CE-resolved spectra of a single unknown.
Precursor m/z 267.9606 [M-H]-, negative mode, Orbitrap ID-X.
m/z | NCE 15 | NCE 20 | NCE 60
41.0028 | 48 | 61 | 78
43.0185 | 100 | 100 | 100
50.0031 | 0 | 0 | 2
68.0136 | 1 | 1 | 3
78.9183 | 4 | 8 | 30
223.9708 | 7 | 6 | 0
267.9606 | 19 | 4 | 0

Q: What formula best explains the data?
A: C10H8BrNO3
Q: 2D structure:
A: O=C(O)C1CC(c2cccc(Br)c2)=NO1
Q: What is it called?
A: 3-(3-bromophenyl)-4,5-dihydroisoxazole-5-carboxylic acid
